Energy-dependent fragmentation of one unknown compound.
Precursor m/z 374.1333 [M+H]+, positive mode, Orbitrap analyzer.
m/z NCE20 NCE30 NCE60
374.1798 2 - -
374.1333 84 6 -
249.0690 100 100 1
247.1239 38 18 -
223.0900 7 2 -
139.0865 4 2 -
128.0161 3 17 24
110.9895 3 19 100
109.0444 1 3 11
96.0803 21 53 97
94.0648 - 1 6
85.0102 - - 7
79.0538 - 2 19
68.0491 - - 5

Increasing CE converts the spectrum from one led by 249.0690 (C12H13N2O2S+) to one led by 110.9895 (C5H3OS+).
{"fragments": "249.0690 C12H13N2O2S+, 247.1239 C14H16FN2O+, 128.0161 C5H6NOS+, 110.9895 C5H3OS+, 109.0444 C7H6F+, 96.0803 C6H10N+, 79.0538 C6H7+", "formula": "C19H20FN3O2S", "smiles": "O=C(NC1CC2CC1N(C(=O)NCc1cccc(F)c1)C2)c1cccs1", "name": "N-[(3-FLUOROPHENYL)METHYL]-6-(THIOPHENE-2-AMIDO)-2-AZABICYCLO[2.2.1]HEPTANE-2-CARBOXAMIDE"}
